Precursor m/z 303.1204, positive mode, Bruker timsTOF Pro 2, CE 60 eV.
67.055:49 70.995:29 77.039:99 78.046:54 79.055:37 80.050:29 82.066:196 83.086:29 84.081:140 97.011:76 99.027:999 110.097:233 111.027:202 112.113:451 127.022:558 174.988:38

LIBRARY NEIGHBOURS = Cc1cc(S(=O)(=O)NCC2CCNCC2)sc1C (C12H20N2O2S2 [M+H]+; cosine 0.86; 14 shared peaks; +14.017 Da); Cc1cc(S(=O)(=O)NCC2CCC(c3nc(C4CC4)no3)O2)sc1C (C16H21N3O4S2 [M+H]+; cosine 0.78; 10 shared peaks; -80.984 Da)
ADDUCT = [M+H]+
NEUTRAL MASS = 302.1123
FORMULA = C13H22N2O2S2
RDBE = 4
GROUPS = secondary amine, sulfonamide, piperidine, thiophene
SMILES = Cc1cc(S(=O)(=O)NCCC2CCCNC2)sc1C
